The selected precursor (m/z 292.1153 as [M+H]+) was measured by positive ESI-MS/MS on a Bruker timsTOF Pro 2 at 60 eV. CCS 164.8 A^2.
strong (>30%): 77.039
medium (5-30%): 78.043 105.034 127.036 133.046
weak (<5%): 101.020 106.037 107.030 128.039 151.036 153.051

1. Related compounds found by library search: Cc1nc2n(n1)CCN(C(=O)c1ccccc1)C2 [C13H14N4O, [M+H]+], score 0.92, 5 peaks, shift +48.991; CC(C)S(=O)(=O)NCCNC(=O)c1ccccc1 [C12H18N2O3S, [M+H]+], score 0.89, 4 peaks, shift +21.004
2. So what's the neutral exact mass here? 291.1071
3. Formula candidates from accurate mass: C11H21N3O2S2 (+1.7 ppm), C16H15F2NO2 (+3.2 ppm), C6H13F4N7O2 (+4.6 ppm), C10H17F4NO4 (-4.6 ppm); 30 CHNOPSFCl formulas within 10 ppm
4. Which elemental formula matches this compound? C16H15F2NO2
5. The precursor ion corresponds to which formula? C16H16F2NO2+
6. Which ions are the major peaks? 151.036 C9H5F2+, 127.036 C7H5F2+
7. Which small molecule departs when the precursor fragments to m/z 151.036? C7H11NO2
8. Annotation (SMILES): O=C(NCC(O)Cc1ccc(F)cc1F)c1ccccc1
9. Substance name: N-[3-(2,4-difluorophenyl)-2-hydroxypropyl]benzamide
